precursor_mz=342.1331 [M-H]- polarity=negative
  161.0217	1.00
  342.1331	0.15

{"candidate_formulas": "C9H23Cl2N9O (+0.3 ppm), C17H20F3NO3 (+2.5 ppm), C20H25NS2 (-7.2 ppm), C23H18FNO (+9.1 ppm); 55 CHNOPSFCl formulas within 10 ppm", "formula": "C17H20F3NO3", "precursor_ion": "C17H19F3NO3-", "smiles": "CC1(C)C(NC(=O)COc2ccccc2C(F)(F)F)C2CCOC21", "instrument": "Bruker timsTOF Pro 2", "collision_energy": "20 eV", "ccs": "176.6"}
